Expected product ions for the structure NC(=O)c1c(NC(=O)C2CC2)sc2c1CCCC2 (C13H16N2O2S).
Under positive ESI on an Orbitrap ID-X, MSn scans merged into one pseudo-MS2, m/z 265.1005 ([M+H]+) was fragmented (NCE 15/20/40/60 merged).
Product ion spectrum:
peaks = {41.039: (9.4, "C3H5+"), 59.990: 5.0, 69.033: (48.9, "C4H5O+"), 91.054: 17.9, 118.065: 6.6, 125.042: 6.2, 135.026: (5.4, "C8H7S+"), 178.032: (5.8, "C9H8NOS+"), 180.048: (74.7, "C9H10NOS+"), 206.064: (4.6, "C11H12NOS+"), 220.079: (21.5, "C12H14NOS+"), 248.074: (100.0, "C13H14NO2S+")}
